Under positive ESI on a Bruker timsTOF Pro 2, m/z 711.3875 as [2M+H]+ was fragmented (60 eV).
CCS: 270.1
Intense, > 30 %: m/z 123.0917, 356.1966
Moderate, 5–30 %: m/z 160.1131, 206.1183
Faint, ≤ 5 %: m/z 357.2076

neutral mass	355.1896
formula	C20H25N3O3
smiles	Cc1nn(C)c(C)c1CC(=O)N1CCC(C(=O)O)(c2ccccc2)CC1
